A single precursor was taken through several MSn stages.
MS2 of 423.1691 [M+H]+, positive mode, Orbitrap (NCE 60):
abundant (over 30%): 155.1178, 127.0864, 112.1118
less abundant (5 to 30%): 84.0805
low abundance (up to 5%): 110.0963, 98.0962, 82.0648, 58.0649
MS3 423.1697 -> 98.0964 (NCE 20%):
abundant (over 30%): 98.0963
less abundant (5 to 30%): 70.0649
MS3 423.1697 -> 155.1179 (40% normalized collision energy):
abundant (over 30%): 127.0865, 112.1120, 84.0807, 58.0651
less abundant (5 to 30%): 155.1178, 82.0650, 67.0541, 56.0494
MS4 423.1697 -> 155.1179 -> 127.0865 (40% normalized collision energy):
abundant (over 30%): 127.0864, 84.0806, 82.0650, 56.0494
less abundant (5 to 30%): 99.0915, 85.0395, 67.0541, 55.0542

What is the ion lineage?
C19H27N4O5S+ -(C13H15N3O5S)-> C6H12N+
C19H27N4O5S+ -(C11H12N2O4S)-> C8H15N2O+ -(C2H4)-> C6H11N2O+
formula	C19H26N4O5S
smiles	CCN1CCCC1CNC(=O)c1nc(CCS(=O)(=O)c2ccc(OC)cc2)no1
name	N-[(1-ETHYLPYRROLIDIN-2-YL)METHYL]-3-[2-(4-METHOXYBENZENESULFONYL)ETHYL]-1,2,4-OXADIAZOLE-5-CARBOXAMIDE
